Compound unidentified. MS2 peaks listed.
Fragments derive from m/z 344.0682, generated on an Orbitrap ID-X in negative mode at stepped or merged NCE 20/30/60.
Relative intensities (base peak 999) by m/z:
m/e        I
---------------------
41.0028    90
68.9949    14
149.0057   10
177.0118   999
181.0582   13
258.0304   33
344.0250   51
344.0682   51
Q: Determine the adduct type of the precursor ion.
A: [M-H]-
Q: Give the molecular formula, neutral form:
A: C14H14F3N3O2S
Q: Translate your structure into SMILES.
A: c1csc(-c2ccc(=O)n(CC(C)C(=O)NCC(F)(F)F)n2)c1
